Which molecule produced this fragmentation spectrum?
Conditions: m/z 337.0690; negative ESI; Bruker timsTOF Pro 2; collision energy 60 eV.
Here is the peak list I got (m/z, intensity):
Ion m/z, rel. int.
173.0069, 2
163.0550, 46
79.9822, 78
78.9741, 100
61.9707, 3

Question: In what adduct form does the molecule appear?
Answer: [M-H]-
Question: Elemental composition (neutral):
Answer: C15H18N2O3S2
Question: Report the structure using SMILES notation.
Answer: NS(=O)(=O)C1CCCN(C(=O)Cc2csc3ccccc23)C1
Question: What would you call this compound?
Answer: 1-[2-(1-benzothiophen-3-yl)acetyl]piperidine-3-sulfonamide
